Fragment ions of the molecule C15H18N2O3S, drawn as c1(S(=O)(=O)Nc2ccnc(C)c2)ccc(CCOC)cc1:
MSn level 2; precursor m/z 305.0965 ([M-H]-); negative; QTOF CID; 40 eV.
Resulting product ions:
|m/z|Abundance [%]|Ion|
|:-:|:-:|:-:|
|105.045|3|C6H5N2-|
|106.054|61|C6H6N2-|
|107.062|61|C6H7N2-|
|155.074|2||
|195.091|7||
|195.097|3||
|196.101|94||
|209.108|8||
|241.135|20||
|260.063|100|C13H12N2O2S-|
|273.070|13|C14H13N2O2S-|
|305.097|54|C15H17N2O3S-|
CCS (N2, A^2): 176.3
